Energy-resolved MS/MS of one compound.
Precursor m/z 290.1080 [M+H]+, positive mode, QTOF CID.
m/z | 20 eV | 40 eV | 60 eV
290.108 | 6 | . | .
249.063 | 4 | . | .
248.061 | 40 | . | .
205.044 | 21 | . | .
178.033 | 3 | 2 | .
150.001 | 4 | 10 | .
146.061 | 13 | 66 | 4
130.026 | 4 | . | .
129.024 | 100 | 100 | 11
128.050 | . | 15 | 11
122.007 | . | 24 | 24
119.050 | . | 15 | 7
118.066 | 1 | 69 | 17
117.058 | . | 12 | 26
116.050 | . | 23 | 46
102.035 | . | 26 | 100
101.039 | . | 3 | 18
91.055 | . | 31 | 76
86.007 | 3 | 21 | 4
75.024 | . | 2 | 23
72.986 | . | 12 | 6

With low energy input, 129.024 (C3H5N4S+) is the prominent product ion; with high energy input, 102.035 (C7H4N+) is.
1. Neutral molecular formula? C13H15N5OS
2. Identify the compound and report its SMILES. CC(C)n1nnnc1SCCOc1cccc(C#N)c1
